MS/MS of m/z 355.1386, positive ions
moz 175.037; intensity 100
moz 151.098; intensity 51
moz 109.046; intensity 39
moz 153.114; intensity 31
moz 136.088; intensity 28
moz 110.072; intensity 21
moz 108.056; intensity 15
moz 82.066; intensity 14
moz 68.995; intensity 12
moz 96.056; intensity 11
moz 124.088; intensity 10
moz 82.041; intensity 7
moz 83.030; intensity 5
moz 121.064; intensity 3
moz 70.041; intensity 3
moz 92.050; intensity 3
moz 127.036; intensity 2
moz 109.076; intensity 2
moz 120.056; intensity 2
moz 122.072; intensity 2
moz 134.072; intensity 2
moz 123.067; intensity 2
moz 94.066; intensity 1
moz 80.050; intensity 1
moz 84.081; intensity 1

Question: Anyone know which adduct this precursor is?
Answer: [M+H]+
Question: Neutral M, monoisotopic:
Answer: 354.1304
Question: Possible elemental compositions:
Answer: C16H17F3N4O2 (+2.7 ppm), C14H22N6OS2 (+4.7 ppm), C12H24FN4O3PS (+6.3 ppm); 82 CHNOPSFCl formulas within 10 ppm
Question: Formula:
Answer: C16H17F3N4O2
Question: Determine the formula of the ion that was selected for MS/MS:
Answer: C16H18F3N4O2+
Question: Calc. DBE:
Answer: 9
Question: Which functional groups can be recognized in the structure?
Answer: amide, benzene ring, piperidine, trifluoromethyl
Question: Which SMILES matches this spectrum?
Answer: O(c1ccc(CC(=O)N2CCC(c3nnc[nH]3)CC2)cc1)C(F)(F)F
Question: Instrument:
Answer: Bruker timsTOF Pro 2
Question: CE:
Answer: 60 eV
Question: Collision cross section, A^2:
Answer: 181.5
